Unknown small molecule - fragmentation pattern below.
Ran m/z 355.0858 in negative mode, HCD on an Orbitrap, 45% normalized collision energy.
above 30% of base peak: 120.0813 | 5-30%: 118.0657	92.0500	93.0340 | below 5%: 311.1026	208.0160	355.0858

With [M-H]- as the ion type, we get M = 355.0858 + 1.0073 = 356.0931.
The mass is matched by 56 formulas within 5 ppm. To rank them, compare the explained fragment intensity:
C11H17N8O2PS -0.6 ppm, 100%
C18H17N2O4P +1.4 ppm, 100%
C19H17ClN2O3 +0.9 ppm, 98%
Although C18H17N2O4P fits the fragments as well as C19H17ClN2O3 does, the formula is C19H17ClN2O3 (+0.9 ppm, RDBE 12).
Explained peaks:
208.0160 C10H7ClNO2-, loss of C9H9NO
120.0813 C8H10N-, loss of C11H6ClNO3
118.0657 C8H8N-, loss of C11H8ClNO3
92.0500 C6H6N-, loss of C13H10ClNO3
Chemotaxonomic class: Benzenoids > Benzene and substituted derivatives > Anilides
Identified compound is Laquinimod; C19H17ClN2O3; CCN(C(=O)c1c(O)c2c(Cl)cccc2n(C)c1=O)c1ccccc1
